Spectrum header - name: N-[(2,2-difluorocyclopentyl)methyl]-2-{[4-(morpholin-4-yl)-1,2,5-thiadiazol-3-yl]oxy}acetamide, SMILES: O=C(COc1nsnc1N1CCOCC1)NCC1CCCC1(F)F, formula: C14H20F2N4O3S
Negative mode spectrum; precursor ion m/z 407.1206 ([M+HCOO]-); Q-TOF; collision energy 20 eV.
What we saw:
361.116/1.000 C14H19F2N4O3S-; 341.110/0.052; 303.111/0.020; 243.056/0.025 C8H11N4O3S-; 186.034/0.496 C6H8N3O2S-
CCS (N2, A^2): 190.1
